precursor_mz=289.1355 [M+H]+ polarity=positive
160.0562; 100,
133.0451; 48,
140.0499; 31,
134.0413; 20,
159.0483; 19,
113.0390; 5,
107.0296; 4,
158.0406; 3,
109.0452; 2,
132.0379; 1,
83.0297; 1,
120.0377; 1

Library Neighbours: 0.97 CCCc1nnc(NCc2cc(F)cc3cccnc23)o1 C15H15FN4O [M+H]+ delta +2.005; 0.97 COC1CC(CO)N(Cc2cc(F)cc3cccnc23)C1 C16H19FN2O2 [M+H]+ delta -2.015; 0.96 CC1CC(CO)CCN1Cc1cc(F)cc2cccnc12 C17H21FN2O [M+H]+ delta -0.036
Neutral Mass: 288.1274
Candidate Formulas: C8H19ClF2N6O (+1.8 ppm), C16H17FN2O2 (+2.8 ppm), C11H17F5N2O (+7.4 ppm); 26 CHNOPSFCl formulas within 10 ppm
Formula: C16H17FN2O2
Groups: carboxylic acid; tertiary amine; benzene ring; pyridine; piperidine; aryl fluoride
Smiles: O=C(O)C1CCCN(Cc2cc(F)cc3cccnc23)C1
Name: 1-[(6-fluoroquinolin-8-yl)methyl]piperidine-3-carboxylic acid
Instrument: Bruker timsTOF Pro 2
Collision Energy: 60 eV
Ccs: 160.8
